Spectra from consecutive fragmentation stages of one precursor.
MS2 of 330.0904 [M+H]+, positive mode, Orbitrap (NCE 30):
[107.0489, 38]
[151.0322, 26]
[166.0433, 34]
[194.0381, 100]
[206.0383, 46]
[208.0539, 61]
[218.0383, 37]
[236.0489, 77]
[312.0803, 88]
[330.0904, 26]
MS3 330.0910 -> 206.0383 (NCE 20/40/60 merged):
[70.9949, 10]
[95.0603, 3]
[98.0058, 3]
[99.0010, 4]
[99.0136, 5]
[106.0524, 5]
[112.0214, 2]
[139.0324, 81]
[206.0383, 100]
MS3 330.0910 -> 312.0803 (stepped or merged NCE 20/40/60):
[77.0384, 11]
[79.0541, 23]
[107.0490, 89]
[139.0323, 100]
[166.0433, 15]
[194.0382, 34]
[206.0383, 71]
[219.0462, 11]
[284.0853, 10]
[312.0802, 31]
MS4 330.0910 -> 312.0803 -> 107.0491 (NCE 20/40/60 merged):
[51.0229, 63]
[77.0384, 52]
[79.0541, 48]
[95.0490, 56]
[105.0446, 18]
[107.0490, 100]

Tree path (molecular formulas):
C16H16N3O3S+ -(C7H8O2)-> C9H8N3OS+
C16H16N3O3S+ -(H2O)-> C16H14N3O2S+ -(C9H7N3OS)-> C7H7O+
Question: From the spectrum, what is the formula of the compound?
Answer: C16H15N3O3S
Question: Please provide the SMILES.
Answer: Cc1nc2scc(C)n2c(=O)c1NC(=O)COc1ccccc1
